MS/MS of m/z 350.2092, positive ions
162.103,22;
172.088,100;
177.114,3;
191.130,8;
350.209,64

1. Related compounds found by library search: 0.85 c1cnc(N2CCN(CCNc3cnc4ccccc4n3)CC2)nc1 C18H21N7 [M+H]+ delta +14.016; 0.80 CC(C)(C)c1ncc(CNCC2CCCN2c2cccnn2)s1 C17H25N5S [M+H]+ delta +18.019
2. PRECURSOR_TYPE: [M+H]+
3. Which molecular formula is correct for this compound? C19H23N7
4. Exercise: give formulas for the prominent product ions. 191.130 C10H15N4+; 177.114 C9H13N4+; 172.088 C10H10N3+; 162.103 C9H12N3+
5. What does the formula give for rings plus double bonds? 12
6. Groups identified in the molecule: secondary amine; pyridine; pyrrolidine; pyrazole
7. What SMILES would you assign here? Cn1cc(CNCC2CCCN2c2cccnn2)c(-c2ccncc2)n1
8. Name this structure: {[1-methyl-3-(pyridin-4-yl)-1H-pyrazol-4-yl]methyl}({[1-(pyridazin-3-yl)pyrrolidin-2-yl]methyl})amine
9. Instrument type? Bruker timsTOF Pro 2
10. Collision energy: 20 eV
11. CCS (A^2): 260.3
